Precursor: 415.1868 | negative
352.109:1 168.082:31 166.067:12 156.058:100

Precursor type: [M+HCOO]-
Which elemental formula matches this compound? C21H26N2O4
Which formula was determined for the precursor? C22H27N2O6-
Translate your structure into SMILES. COc1ccc2ccccc2c1CCNC(=O)C1CC(OC)CN1C(C)=O
Instrument: Bruker timsTOF Pro 2
CE: 60 eV
Collision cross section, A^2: 198.1
